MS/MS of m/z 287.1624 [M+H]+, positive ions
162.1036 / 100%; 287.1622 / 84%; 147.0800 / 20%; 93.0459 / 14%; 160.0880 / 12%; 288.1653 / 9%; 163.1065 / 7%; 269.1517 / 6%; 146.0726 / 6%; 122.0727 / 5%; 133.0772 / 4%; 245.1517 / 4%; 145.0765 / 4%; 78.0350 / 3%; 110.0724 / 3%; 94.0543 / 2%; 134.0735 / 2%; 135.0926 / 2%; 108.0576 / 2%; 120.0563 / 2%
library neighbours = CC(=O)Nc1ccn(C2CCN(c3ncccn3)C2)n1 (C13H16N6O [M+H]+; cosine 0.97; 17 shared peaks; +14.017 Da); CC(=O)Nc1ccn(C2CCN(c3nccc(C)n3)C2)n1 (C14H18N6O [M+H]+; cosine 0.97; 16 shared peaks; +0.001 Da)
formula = C14H18N6O
rdbe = 9
groups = amide; pyrrolidine; pyrazole; pyrimidine
smiles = c1cc(NC(C)=O)nn1C1CCN(c2ncc(C)cn2)C1
name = N-{1-[1-(5-methylpyrimidin-2-yl)pyrrolidin-3-yl]-1H-pyrazol-3-yl}acetamide
instrument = Bruker timsTOF Pro 2
collision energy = 20/40/60 eV combined
ccs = 161.2
